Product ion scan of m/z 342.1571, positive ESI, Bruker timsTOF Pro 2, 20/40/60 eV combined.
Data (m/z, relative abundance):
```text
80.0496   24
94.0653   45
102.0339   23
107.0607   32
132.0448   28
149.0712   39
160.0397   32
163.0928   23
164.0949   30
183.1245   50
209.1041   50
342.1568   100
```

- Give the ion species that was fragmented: [M+H]+
- Deduce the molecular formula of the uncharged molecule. C17H19N5O3
- Output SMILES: COC1CN(C(=O)COc2ccccc2C#N)CC1c1cn(C)nn1
- Can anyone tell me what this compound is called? 2-{2-[(3S,4S)-3-methoxy-4-(1-methyl-1H-1,2,3-triazol-4-yl)pyrrolidin-1-yl]-2-oxoethoxy}benzonitrile
